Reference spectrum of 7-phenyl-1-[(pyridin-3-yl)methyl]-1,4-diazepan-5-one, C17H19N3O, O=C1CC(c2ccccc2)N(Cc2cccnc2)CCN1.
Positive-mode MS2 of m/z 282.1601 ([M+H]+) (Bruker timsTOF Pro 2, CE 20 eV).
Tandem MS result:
M/Z	I(rel)	assignment
282.1605	24	C17H20N3O+
240.1486	3	C15H18N3+
189.1029	100	C11H13N2O+
178.0987	10	C9H12N3O+
177.1027	6	C10H13N2O+
174.0917	7	C11H12NO+
147.0916	5	C9H11N2+
94.0654	66	C6H8N+
Collision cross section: 165.2
